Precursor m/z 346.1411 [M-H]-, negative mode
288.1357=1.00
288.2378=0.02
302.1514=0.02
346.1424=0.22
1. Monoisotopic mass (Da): 347.1481
2. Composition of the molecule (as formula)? C17H21N3O5
3. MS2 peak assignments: 288.1357 C15H18N3O3-
4. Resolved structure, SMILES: C1CNC(=O)N1C1CCCN(C(=O)c2ccc(OCC(=O)O)cc2)C1
5. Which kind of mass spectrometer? Bruker timsTOF Pro 2
6. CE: 20 eV
7. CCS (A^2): 176.6
